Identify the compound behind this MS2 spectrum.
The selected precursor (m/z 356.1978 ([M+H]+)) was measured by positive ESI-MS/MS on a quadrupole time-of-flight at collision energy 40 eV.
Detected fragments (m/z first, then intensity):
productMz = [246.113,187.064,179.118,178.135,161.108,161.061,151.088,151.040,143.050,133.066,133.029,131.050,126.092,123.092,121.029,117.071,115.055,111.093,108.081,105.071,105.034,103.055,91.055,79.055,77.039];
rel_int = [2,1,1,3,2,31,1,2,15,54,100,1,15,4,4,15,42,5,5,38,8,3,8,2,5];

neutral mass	355.1896
precursor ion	C20H26N3O3+
fragments	133.066 C9H9O+, 133.029 C8H5O2+, 115.055 C9H7+
diagnostic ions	105.034 = benzoyl, 77.039 = phenyl
formula	C20H25N3O3
rdbe	10
groups	amide, benzene ring, pyrazole
smiles	Cc1nn(C)c(C)c1C1OCCC1NC(=O)c1ccccc1OC1CC1
